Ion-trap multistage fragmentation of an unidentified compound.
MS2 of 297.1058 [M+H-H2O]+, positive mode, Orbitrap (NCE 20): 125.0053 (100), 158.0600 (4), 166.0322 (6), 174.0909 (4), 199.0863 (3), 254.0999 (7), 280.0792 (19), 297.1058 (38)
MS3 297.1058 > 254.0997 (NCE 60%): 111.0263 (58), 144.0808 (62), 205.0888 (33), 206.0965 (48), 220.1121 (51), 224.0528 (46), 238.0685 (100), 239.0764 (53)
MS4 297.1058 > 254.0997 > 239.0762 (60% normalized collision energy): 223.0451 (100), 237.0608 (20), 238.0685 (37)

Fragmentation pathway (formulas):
C17H17N2OS+ -(CHNO)-> C16H16NS+ -(CH3)-> C15H13NS+
Formula: C17H18N2O2S
Smiles: Cc1csc(C(=O)NCC(O)c2cn(C)c3ccccc23)c1
